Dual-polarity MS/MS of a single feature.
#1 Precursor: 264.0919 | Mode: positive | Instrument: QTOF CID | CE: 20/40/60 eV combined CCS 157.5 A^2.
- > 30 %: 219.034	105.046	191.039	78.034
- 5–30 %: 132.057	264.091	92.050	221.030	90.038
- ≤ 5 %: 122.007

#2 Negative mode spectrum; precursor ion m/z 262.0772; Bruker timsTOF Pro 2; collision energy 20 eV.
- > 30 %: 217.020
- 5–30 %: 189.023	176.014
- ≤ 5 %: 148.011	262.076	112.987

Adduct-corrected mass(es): 263.0846 from 264.0919 as [M+H]+; 263.0845 from 262.0772 as [M-H]-.
formula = C11H13N5OS
fragments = from the [M+H]+ precursor, 219.034 C9H7N4OS+; 191.039 C8H7N4S+; 90.038 C3H8NS+; 78.034 C5H4N+
smiles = CN(C)C(=O)CSc1n[nH]c(-c2ccccn2)n1
